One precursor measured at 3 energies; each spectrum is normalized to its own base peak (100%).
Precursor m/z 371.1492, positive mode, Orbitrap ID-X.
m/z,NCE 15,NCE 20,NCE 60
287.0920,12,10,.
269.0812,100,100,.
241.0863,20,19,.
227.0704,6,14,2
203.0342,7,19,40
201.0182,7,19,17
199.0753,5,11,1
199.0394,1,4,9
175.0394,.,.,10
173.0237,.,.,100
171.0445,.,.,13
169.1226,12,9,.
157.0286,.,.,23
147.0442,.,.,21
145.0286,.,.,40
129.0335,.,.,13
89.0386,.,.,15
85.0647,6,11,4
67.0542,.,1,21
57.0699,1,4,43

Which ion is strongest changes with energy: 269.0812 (C16H13O4+) at the low end, 173.0237 (C10H5O3+) at the high end.
Question: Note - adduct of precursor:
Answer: [M+H-H2O]+
Question: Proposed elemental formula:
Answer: C21H24O7
Question: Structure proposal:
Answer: CC(C)CC(=O)OC(COc1c2occc2cc2ccc(=O)oc12)C(C)(C)O
Question: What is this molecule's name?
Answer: Heraclenol 2'-O-isovalerate
